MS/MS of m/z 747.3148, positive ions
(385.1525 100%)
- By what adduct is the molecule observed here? [2M+Na]+
- Elemental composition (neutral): C22H22N2O3
- MS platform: Bruker timsTOF Pro 2
- CE: 40 eV
- Collision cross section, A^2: 281.3
